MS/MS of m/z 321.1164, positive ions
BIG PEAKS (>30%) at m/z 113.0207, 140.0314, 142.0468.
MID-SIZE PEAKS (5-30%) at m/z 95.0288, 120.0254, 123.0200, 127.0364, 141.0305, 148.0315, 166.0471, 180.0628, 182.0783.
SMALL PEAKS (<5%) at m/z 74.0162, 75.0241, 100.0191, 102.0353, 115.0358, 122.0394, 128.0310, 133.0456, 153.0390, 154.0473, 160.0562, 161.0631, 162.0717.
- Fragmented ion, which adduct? [M+H]+
- State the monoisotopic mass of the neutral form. 320.1085
- What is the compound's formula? C15H14F2N4O2
- What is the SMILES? O=C(NC1CCN(c2ccc(F)cc2F)C1)c1ccc(=O)[nH]n1
- Which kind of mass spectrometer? Bruker timsTOF Pro 2
- Collision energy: 60 eV
- Collision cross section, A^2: 172.0
